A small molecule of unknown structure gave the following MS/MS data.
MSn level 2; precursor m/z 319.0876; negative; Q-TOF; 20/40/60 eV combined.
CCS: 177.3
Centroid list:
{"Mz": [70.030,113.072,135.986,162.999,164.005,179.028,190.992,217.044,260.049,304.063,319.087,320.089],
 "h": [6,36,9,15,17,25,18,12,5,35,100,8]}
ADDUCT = [M-H]-
NEUTRAL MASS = 320.0943
NEUTRAL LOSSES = CH3 (a methyl radical) to 304.063
FORMULA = C14H16N4O3S
RDBE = 9
SMILES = COc1ccc2nc(NC(=O)N3CCC(C(N)=O)C3)sc2c1
